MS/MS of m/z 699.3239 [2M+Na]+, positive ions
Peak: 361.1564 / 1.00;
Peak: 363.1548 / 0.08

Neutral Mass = 338.1664
Formula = C17H26N2O3S
Instrument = Bruker timsTOF Pro 2
Collision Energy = stepped 20/40/60 eV
Ccs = 274.1
